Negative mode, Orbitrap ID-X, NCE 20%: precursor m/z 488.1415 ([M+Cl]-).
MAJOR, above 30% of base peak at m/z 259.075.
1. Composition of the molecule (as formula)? C24H27N3O4S
2. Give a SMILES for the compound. O=C(NCCN1CCS(=O)(=O)CC1)C1CC(=O)N(c2ccc3c(c2)Cc2ccccc2-3)C1
